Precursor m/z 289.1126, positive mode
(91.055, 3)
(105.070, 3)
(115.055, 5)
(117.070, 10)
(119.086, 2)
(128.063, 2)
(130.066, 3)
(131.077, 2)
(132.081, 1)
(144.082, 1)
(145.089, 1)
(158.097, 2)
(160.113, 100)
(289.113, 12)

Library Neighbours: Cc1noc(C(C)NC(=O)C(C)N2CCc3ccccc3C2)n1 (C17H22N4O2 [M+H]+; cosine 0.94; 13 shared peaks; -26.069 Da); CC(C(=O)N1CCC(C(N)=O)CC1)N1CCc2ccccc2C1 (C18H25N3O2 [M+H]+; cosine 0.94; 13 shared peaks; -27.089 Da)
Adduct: [M+H]+
Formula: C14H16N4OS
Fragments: 160.113 C11H14N+; 117.070 C9H9+; 115.055 C9H7+
Smiles: CC(C(=O)Nc1nncs1)N1CCc2ccccc2C1
Instrument: Bruker timsTOF Pro 2
Collision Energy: stepped 20/40/60 eV
Ccs: 164.6
